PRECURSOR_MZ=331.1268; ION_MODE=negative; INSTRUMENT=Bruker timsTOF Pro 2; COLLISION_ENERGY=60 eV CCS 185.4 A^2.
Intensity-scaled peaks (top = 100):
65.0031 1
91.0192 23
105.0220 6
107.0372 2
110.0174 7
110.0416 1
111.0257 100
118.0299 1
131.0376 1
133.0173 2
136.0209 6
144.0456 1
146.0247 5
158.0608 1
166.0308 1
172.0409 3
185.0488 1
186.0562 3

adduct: [M-H]-
neutral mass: 332.1336
precursor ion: C18H17F2N2O2-
fragments: 186.0562 C11H8NO2-; 146.0247 C8H4NO2-; 136.0209 C7H3FNO-; 111.0257 C6H4FO-; 110.0174 C6H3FO-; 105.0220 C6H3NO-; 91.0192 C6H3O-
formula: C18H18F2N2O2
smiles: O=C(NCC1CCN(c2ccccc2F)C1)c1ccc(O)cc1F
